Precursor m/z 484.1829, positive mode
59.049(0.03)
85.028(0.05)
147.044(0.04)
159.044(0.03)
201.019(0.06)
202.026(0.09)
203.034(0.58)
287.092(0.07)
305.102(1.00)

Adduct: [M+NH4]+
Formula: C22H26O11
Smiles: CC(C)(OC1OC(CO)C(O)C(O)C1O)C(O)COc1c2ccoc2cc2oc(=O)ccc12
Instrument: Orbitrap ID-X
Collision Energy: NCE 15/20/60 merged
